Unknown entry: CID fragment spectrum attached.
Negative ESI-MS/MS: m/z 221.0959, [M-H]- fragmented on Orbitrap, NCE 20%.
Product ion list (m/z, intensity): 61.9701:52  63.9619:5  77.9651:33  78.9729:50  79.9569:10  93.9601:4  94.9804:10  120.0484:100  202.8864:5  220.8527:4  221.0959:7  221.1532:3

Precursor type [M-H]-; M(neutral) = 221.0959 + 1.0073 = 222.1032 Da.
Within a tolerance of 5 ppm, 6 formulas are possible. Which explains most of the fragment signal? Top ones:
C11H14F4 +0.1 ppm, 0%
C9H11FN6 +1.1 ppm, 0%
C8H18N2O3S -2.9 ppm, 98%
C10H19ClO3 +4.1 ppm, 0%
Note: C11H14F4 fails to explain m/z 120.0484, but C8H18N2O3S accounts for it as C4H10NOS-.
Most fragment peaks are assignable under C8H18N2O3S, so it is kept (-2.9 ppm, RDBE 1).
Can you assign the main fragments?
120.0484 C4H10NOS-, loss of C4H7NO2
79.9569 O3S-, loss of C8H17N2
61.9701 NOS-, loss of C8H17NO2
Portions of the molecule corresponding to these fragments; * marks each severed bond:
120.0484 *S(=N)(=O)CCCC
Final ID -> CCCCS(=N)(=O)CCC(N)C(=O)O | C8H18N2O3S
